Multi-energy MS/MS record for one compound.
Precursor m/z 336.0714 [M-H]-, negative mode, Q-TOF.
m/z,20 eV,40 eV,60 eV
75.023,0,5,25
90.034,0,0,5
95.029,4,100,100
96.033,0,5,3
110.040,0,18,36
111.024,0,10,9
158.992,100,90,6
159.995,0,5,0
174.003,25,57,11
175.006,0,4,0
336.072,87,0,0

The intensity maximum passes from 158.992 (C6H4FO2S-) at low energy to 95.029 (C6H4F-) at high energy.
Formula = C16H16FNO4S
Smiles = O=C(O)C(CCc1ccccc1)NS(=O)(=O)c1cccc(F)c1
